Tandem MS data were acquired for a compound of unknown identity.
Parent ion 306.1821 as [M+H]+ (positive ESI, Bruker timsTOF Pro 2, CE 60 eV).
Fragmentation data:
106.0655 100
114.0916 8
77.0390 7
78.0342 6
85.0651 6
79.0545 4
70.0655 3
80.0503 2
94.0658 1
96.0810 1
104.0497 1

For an [M+H]+ ion, the uncharged species has mass 306.1821 - 1.0073 = 305.1748 Da.
Of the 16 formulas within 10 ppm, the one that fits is C16H23N3O3 (+2.9 ppm, RDBE 7).
My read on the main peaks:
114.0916 C6H12NO+, loss of C10H12N2O2
106.0655 C7H8N+, loss of C9H16N2O3
85.0651 C5H9O+, loss of C11H15N3O2
79.0545 C6H7+, loss of C10H17N3O3
78.0342 C5H4N+, loss of C11H20N2O3
77.0390 C6H5+, loss of C10H19N3O3
70.0655 C4H8N+, loss of C12H16N2O3
Substructures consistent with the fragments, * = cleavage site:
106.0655 *CCc1ccncc1
85.0651 *CCCCC(*)O
78.0342 *c1ccncc1
Result: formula C16H23N3O3, SMILES CN(CCc1ccncc1)C(=O)CN1CCCCC(O)C1=O
